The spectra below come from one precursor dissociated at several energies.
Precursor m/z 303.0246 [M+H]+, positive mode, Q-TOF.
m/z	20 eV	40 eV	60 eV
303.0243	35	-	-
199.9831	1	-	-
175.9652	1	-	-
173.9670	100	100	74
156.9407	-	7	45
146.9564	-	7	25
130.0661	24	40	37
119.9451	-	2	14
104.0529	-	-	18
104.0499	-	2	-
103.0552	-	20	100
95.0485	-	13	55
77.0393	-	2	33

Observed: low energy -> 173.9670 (C4H5BrN3+) base peak; high energy -> 103.0552 (C8H7+) base peak.
1. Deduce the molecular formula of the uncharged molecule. C13H11BrN4
2. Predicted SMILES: CC(Nc1ncc(Br)cn1)c1ccc(C#N)cc1
